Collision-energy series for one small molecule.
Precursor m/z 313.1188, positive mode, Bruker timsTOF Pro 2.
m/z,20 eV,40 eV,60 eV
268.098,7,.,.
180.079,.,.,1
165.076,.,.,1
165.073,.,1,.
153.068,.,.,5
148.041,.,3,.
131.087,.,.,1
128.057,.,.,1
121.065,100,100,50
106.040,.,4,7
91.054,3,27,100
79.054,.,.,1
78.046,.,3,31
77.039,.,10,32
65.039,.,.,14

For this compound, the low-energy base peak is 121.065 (C8H9O+) and the high-energy base peak is 91.054 (C7H7+).
- Precursor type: [M+H]+
- Interpreted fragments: 121.065 C8H9O+; 91.054 C7H7+; 78.046 C6H6+; 77.039 C6H5+; 65.039 C5H5+
- Elemental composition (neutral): C17H16N2O4
- Assign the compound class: Benzoxazoles
- Structural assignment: COc1cccc(CNC(=O)Cn2c(=O)oc3ccccc32)c1
